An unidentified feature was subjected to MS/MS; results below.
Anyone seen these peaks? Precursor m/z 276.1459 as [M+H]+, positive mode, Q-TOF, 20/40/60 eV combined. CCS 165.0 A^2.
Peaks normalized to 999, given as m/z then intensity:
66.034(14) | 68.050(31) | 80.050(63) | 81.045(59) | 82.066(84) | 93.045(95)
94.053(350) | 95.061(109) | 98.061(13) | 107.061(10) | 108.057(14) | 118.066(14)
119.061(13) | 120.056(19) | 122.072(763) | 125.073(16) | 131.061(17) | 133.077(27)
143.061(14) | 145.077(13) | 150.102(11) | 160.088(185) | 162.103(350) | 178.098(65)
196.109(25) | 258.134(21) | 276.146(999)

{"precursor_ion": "C13H18N5O2+", "fragments": "178.098 C9H12N3O+, 162.103 C9H12N3+, 160.088 C9H10N3+, 122.072 C6H8N3+, 95.061 C5H7N2+, 94.053 C5H6N2+, 93.045 C5H5N2+, 82.066 C5H8N+", "formula": "C13H17N5O2", "smiles": "n1cc(OC2CN(Cc3ncccn3)CC2O)cn1C"}
